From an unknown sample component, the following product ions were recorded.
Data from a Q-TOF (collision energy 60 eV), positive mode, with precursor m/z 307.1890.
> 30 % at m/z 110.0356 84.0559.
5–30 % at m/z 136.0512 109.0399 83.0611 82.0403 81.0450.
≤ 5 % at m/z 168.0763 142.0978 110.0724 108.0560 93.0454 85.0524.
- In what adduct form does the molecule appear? [M+H]+
- What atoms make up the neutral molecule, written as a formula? C14H22N6O2
- Inferred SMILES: COCCn1cc(NC(=O)Nc2ccnn2CC(C)C)cn1
